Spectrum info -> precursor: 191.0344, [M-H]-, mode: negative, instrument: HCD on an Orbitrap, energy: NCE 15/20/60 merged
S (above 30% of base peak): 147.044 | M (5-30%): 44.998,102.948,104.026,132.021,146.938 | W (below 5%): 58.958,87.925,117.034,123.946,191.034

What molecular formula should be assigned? C10H8O4
State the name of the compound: 7-Methoxybenzofuran-2-carboxylic acid
Q: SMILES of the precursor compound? COc1cccc2cc(C(=O)O)oc12
